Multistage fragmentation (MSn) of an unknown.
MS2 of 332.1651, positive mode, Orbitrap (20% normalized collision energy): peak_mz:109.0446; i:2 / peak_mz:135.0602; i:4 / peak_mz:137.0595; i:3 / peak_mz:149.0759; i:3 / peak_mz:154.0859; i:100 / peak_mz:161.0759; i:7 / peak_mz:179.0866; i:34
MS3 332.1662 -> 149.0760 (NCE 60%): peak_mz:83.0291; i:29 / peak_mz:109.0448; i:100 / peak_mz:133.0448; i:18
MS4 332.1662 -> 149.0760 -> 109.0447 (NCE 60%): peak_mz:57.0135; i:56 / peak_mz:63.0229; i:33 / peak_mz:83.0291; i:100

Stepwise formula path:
C19H23FNO3+ -(C9H13NO3)-> C10H10F+ -(C3H4)-> C7H6F+
Adduct	[M+H]+
Formula	C19H22FNO3
Smiles	CC(C)c1ccoc1C(=O)NC1(c2cccc(F)c2)CCOCC1
